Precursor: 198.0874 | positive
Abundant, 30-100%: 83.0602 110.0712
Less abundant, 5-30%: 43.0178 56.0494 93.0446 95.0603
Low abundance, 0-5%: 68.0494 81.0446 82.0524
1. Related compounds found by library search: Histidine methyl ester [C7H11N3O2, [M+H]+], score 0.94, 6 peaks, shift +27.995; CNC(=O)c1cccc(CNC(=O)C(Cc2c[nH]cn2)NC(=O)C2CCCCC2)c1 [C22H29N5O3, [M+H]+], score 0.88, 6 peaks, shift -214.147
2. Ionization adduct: [M+H]+
3. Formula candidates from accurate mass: C8H11N3O3 (+0.4 ppm), C6H13F2N3S (+1.5 ppm)
4. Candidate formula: C8H11N3O3
5. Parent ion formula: C8H12N3O3+
6. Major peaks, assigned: 110.0712 C5H8N3+; 95.0603 C5H7N2+; 93.0446 C5H5N2+; 83.0602 C4H7N2+; 82.0524 C4H6N2+; 81.0446 C4H5N2+; 56.0494 C3H6N+; 43.0178 C2H3O+
7. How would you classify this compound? Organic acids and derivatives > Carboxylic acids and derivatives > Amino acids, peptides, and analogues
8. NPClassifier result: Amino acids and Peptides; Small peptides; Dipeptides
9. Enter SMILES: CC(=O)NC(Cc1cnc[nH]1)C(=O)O
10. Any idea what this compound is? N-Acetyl-L-histidine
11. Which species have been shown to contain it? Caenorhabditis elegans
12. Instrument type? Orbitrap ID-X
13. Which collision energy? 60% (normalized)
